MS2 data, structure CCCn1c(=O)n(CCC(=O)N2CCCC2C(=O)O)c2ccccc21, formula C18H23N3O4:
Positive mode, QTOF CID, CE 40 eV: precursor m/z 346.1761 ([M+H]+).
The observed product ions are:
# Minor (up to 5%)
177.102
# Intermediate (5 to 30%)
147.056 / 231.117 / 148.066
# Dominant (over 30%)
189.101
Ion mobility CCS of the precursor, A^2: 180.4
